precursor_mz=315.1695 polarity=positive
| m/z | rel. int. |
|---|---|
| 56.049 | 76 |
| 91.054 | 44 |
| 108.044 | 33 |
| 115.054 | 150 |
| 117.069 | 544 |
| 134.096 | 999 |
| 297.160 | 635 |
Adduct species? [M+H]+. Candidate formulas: C12H23N6O2P (+0.7 ppm), C8H20F2N8O3 (-1.3 ppm), C16H24F2N2S (-1.9 ppm), C18H22N2O3 (-2.6 ppm); 17 CHNOPSFCl formulas within 5 ppm. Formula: C18H22N2O3. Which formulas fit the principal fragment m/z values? 297.160 C18H21N2O2+, 134.096 C9H12N+, 117.069 C9H9+. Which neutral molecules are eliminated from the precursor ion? H2O (water) to 297.160. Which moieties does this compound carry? alcohol; urea; benzene ring. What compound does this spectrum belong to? 1-(4-ethoxyphenyl)-3-(2-hydroxy-2-phenylpropyl)urea. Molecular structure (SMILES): N(CC(C)(O)c1ccccc1)C(=O)Nc1ccc(OCC)cc1. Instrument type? Orbitrap ID-X. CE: merged NCE 15/20/60.
